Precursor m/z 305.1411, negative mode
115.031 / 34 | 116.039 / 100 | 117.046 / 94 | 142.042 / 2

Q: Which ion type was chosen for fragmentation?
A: [M-H]-
Q: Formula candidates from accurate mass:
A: C18H18N4O (+1.0 ppm), C10H22N6O3S (+3.2 ppm), C12H20F2N4O3 (-6.4 ppm), C18H23FOS (+9.8 ppm); 28 CHNOPSFCl formulas within 10 ppm
Q: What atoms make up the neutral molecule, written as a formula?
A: C18H18N4O
Q: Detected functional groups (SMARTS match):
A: amide, aniline nitrogen, benzene ring, pyrrolidine, imidazole
Q: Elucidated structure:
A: O=C(Nc1ccccc1N1CCCC1)c1ccc2[nH]cnc2c1
Q: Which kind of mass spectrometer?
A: Bruker timsTOF Pro 2
Q: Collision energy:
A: 60 eV
Q: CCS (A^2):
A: 177.8
